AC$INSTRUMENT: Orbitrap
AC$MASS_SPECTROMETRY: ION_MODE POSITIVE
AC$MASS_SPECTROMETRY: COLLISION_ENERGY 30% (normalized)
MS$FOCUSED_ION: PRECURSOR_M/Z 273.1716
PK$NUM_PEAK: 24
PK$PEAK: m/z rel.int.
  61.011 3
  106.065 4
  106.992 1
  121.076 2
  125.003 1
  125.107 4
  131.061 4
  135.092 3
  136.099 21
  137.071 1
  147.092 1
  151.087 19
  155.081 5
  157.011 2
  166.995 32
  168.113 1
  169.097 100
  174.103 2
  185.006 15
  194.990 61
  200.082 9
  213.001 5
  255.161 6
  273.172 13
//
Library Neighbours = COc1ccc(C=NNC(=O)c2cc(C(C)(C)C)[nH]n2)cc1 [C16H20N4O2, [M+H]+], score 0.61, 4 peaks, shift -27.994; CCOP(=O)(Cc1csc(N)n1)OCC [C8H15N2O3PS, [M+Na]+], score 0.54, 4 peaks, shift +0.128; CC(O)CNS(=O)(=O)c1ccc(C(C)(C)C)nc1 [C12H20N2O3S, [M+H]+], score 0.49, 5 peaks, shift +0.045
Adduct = [M+H]+
Neutral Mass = 272.1637
Candidate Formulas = C7H22ClFN8 (+1.2 ppm), C12H21FN4O2 (-1.9 ppm), C15H20N4O (+2.2 ppm), C15H28S2 (+4.0 ppm), C14H25ClN2O (-4.5 ppm); 6 CHNOPSFCl formulas within 5 ppm
Formula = C15H20N4O
Groups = amide; pyridine; pyrazole
Smiles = c1(C(=O)Nc2ncccc2CC)cc(C(C)C)n(C)n1
